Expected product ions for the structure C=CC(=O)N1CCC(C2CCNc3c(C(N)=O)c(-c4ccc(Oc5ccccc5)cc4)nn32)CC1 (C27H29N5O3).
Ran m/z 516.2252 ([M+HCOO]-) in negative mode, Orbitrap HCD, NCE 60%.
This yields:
             #    Product m/z      Abundance          label
-----------------------------------------------------------
             1       305.1033           1.00    C17H13N4O2-
             2       262.0974           0.94     C16H12N3O-
             3        41.9980           0.25           CNO-
             4       287.0920           0.19
             5       185.0587           0.13      C10H7N3O-
